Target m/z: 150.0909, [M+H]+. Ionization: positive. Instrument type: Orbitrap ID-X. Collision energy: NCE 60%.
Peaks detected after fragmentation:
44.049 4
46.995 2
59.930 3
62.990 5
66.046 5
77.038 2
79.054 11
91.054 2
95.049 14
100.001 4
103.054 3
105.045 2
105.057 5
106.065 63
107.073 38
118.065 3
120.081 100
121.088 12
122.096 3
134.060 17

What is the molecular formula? C9H11NO. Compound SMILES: CN(C)c1ccc(C=O)cc1. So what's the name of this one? 4-(DIMETHYLAMINO)BENZALDEHYDE.
